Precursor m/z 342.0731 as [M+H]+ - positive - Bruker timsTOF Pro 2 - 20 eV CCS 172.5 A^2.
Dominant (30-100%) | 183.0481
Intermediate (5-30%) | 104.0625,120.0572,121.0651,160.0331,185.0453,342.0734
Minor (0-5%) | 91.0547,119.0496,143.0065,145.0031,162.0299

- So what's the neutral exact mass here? 341.0653
- Which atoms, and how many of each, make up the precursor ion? C16H18ClFNO2S+
- Major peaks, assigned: 183.0481 C9H11O2S+, 160.0331 C7H8ClFN+, 104.0625 C8H8+
- Ion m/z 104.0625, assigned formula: C8H8+
- For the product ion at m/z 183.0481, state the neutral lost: C7H7ClFN
- Notable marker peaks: 91.0547 = benzyl/tropylium
- What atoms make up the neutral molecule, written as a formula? C16H17ClFNO2S
- Double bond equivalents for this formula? 8
- Groups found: secondary amine; benzene ring; aryl fluoride; aryl chloride
- Proposed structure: N(Cc1cc(F)ccc1Cl)C(CS(C)(=O)=O)c1ccccc1
